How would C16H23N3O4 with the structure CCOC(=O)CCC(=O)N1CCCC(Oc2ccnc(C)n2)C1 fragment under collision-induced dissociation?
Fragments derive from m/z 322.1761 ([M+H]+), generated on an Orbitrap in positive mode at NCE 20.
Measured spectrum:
Strong [>30%]	84.081 [C5H10N+] 212.128 [C11H18NO3+]
Medium [5-30%]	129.054 [C6H9O3+] 166.086 [C9H12NO2+]
Weak [<5%]	111.055 [C5H7N2O+]
